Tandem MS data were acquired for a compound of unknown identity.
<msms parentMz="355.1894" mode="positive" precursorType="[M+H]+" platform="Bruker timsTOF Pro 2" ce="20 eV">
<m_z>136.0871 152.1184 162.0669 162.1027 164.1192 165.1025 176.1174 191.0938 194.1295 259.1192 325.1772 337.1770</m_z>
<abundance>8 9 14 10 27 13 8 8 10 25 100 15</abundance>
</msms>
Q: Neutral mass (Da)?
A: 354.1804
Q: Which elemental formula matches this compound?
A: C18H22N6O2
Q: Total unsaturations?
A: 11
Q: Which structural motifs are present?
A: secondary amine; pyridine; pyrazole
Q: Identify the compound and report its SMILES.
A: Cc1ccnc(-c2noc(CNC3CCOC3c3cnn(C)c3C)n2)c1
